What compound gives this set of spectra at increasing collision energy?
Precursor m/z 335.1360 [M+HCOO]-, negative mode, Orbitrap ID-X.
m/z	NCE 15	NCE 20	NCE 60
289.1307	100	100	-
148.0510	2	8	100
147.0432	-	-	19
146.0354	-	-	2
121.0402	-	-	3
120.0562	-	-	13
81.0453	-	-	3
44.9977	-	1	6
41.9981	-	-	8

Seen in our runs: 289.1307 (C14H17N4O3-) tops the low-energy scan, 148.0510 (C7H6N3O-) tops the high-energy scan.
Question: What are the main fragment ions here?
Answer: 289.1307 C14H17N4O3-, 148.0510 C7H6N3O-, 147.0432 C7H5N3O-, 120.0562 C6H6N3-
Question: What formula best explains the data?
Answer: C14H18N4O3
Question: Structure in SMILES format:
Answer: O=C(CN1CCCC1CO)Nc1ccc2[nH]c(=O)[nH]c2c1
